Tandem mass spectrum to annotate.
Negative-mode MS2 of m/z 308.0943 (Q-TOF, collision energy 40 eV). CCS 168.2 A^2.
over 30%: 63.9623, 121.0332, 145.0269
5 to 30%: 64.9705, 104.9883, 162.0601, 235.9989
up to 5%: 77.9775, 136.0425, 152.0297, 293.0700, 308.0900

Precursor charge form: [M-H]-. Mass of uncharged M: 309.1010. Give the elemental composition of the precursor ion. C13H17F3NO2S-. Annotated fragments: 162.0601 C6H12NO2S-, 145.0269 C7H4F3-, 121.0332 C4H9O2S-, 104.9883 C2H3NO2S-, 77.9775 CH2O2S-, 64.9705 HO2S-, 63.9623 O2S-. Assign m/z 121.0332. C4H9O2S-. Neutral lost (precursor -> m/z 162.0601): C7H5F3. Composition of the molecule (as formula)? C13H18F3NO2S. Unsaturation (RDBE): 4. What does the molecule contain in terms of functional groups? sulfonamide, benzene ring, trifluoromethyl. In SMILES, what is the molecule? CCCCS(=O)(=O)NC(C)c1cccc(C(F)(F)F)c1. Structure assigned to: N-{1-[3-(trifluoromethyl)phenyl]ethyl}butane-1-sulfonamide.
